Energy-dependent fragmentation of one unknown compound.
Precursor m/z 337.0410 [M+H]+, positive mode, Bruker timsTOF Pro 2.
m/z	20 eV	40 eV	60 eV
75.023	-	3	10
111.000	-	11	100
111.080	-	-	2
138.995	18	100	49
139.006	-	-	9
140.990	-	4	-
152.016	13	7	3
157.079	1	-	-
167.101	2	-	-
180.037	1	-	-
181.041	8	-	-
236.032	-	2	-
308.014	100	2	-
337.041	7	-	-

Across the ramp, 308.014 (C14H11ClNO3S+) is the base peak at the low end and 111.000 (C6H4Cl+) at the high end.
{"formula": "C15H13ClN2O3S", "smiles": "O=C(Nc1sc2c(c1C(=O)O)CCNC2)c1ccc(Cl)cc1", "name": "2-(4-chlorobenzamido)-4H,5H,6H,7H-thieno[2,3-c]pyridine-3-carboxylic acid"}
